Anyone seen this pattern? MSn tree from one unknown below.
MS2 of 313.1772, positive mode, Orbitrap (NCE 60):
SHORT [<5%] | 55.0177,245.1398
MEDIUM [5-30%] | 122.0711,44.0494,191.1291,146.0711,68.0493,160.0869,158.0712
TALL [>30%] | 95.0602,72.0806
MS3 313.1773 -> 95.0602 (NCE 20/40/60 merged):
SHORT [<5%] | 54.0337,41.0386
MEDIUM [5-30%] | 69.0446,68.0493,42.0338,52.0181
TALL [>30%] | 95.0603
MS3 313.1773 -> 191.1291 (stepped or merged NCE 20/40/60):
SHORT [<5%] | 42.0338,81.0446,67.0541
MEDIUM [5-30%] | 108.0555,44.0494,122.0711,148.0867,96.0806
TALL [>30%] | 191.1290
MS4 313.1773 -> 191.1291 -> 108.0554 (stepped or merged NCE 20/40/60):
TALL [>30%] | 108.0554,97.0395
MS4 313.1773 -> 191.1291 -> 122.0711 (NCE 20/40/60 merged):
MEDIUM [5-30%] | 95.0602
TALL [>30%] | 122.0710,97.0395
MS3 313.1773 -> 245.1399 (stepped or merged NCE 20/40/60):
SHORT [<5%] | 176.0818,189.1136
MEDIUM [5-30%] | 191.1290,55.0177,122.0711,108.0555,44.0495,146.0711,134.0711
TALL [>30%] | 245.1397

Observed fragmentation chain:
C16H21N6O+ -(C11H14N4O)-> C5H7N2+
C16H21N6O+ -(C6H6N2O)-> C10H15N4+ -(C5H9N)-> C5H6N3+
C16H21N6O+ -(C6H6N2O)-> C10H15N4+ -(C4H7N)-> C6H8N3+
C16H21N6O+ -(C3H4N2)-> C13H17N4O+
Question: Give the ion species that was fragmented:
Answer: [M+H]+
Question: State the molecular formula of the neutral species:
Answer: C16H20N6O
Question: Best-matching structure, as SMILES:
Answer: CC(C(=O)N1CC2CN(c3ncccn3)CC2C1)n1cccn1
